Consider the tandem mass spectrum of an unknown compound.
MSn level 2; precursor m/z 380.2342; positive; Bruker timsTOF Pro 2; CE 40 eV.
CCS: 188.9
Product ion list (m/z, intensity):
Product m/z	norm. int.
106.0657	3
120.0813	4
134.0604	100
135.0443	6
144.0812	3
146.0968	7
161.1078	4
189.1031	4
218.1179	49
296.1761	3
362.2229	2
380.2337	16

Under [M+H]+, neutral M equals 380.2342 - 1.0073 = 379.2269 Da.
35 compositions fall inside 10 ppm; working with C23H29N3O2 (+2.5 ppm; RDBE 11).
Formulas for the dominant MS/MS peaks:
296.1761 C18H22N3O+, loss of C5H8O
218.1179 C13H16NO2+, loss of C10H14N2
189.1031 C11H13N2O+, loss of C12H17NO
161.1078 C10H13N2+, loss of C13H17NO2
146.0968 C10H12N+, loss of C13H18N2O2
134.0604 C8H8NO+, loss of C15H22N2O
120.0813 C8H10N+, loss of C15H20N2O2
Annotation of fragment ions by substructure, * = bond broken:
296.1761 *Nc1ccc(C(=O)N2CCC(c3ccncc3)CC2)cc1C
218.1179 *C(=O)c1ccc(NC(=O)CC(C)C)c(C)c1
189.1031 *C(=O)N1CCC(c2ccncc2)CC1
161.1078 *N1CCC(c2ccncc2)CC1
Compound: 3-methyl-N-{2-methyl-4-[4-(pyridin-4-yl)piperidine-1-carbonyl]phenyl}butanamide. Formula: C23H29N3O2. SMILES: c1(C)cc(C(=O)N2CCC(c3ccncc3)CC2)ccc1NC(=O)CC(C)C.
